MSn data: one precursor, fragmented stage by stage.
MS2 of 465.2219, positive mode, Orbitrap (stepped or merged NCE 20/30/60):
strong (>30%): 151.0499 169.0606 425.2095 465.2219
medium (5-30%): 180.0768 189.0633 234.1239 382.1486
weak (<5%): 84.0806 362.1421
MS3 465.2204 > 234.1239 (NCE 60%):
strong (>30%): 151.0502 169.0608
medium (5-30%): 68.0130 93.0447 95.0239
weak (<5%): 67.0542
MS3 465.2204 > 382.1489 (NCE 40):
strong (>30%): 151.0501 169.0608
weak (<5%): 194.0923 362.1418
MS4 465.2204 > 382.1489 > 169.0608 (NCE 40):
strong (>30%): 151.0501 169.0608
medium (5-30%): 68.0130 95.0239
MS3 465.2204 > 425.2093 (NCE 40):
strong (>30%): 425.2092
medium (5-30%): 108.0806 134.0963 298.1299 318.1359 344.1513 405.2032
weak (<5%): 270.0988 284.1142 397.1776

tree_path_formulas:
C22H28F3N6O2+ -(C10H12F3N3)-> C12H16N3O2+
C22H28F3N6O2+ -(F2H2)-> C22H26FN6O2+
adduct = [M+H]+
formula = C22H27F3N6O2
smiles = O=C(c1cc2n(n1)CCCO2)N1CCC(N2CCN(c3ccc(C(F)(F)F)cn3)CC2)CC1
